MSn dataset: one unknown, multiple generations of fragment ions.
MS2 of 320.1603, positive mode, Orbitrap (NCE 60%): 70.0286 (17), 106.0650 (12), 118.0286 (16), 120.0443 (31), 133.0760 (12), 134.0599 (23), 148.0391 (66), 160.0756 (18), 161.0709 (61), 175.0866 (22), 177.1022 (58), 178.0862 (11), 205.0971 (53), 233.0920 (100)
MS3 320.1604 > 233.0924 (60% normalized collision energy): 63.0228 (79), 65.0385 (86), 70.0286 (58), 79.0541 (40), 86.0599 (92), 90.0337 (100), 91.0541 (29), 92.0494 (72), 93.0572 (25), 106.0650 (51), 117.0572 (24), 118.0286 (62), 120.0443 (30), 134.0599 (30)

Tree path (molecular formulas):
C16H22N3O4+ -(C4H9NO)-> C12H13N2O3+
Adduct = [M+H]+
Formula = C16H21N3O4
Smiles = c1c(N)cc(C(=O)N2CCOCC2)cc1C(=O)N1CCOCC1
